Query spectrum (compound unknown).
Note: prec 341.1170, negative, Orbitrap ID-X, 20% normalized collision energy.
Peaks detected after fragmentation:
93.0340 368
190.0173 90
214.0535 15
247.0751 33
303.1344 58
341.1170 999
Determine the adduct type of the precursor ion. [M-H]-. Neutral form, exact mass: 342.1249. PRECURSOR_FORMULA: C15H21N2O5S-. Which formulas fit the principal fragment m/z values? 247.0751 C9H15N2O4S-; 190.0173 C6H8NO4S-; 93.0340 C6H5O-. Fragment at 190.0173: C6H8NO4S-. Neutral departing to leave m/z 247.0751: C6H6O. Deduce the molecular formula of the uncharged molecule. C15H22N2O5S. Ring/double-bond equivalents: 6. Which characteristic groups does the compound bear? carboxylic acid; sulfonamide; benzene ring; piperidine. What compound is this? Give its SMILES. C1CC(C(=O)O)CCN1S(=O)(=O)N(C)CCOc1ccccc1.
